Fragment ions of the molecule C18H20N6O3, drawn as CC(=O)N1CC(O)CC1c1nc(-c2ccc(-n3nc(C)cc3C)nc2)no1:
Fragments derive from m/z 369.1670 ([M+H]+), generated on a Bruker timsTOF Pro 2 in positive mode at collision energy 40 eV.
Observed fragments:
+++ [> 30 %]: 199.099 [C11H11N4+] | ++ [5–30 %]: 129.066, 156.069 [C10H8N2+] | + [≤ 5 %]: 86.061 [C4H8NO+], 158.072 [C9H8N3+], 214.109 [C11H12N5+], 242.104 [C12H12N5O+], 369.168 [C18H21N6O3+]
Collision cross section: 198.3
